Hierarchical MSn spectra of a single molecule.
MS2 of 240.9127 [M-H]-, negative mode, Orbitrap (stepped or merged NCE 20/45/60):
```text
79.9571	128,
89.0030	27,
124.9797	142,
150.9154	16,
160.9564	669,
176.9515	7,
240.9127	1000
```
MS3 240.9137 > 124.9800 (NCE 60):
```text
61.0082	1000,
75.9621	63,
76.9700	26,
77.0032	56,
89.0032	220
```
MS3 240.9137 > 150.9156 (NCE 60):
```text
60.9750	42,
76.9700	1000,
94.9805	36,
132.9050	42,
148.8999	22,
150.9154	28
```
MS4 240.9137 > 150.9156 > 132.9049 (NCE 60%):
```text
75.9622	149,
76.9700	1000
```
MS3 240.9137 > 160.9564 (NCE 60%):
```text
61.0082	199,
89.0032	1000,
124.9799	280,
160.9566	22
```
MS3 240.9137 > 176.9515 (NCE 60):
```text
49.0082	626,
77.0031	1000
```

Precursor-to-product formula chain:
C6H3Cl2O4S- -(ClHO3S)-> C6H2ClO-
C6H3Cl2O4S- -(O3S)-> C6H3Cl2O-
{"formula": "C6H4Cl2O4S", "smiles": "O=S(=O)(O)c1cc(Cl)cc(Cl)c1O"}
